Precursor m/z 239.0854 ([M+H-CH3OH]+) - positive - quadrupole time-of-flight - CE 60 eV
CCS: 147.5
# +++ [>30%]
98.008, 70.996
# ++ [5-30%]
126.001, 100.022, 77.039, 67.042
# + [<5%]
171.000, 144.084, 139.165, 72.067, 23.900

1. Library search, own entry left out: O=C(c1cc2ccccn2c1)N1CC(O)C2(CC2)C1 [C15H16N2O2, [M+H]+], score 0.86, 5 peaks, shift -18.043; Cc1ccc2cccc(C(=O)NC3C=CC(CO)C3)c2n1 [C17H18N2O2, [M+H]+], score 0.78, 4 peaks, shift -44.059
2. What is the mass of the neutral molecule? 270.1038
3. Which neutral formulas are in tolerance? C12H18N2O3S (+1.9 ppm), C10H20F2N2S2 (+2.7 ppm), C15H14F4 (+4.4 ppm), C8H18N2O8 (-7.3 ppm); 27 CHNOPSFCl formulas within 10 ppm
4. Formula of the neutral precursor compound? C12H18N2O3S
5. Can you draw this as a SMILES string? COC1(CO)CCCN(C(=O)c2cc(C)sn2)C1
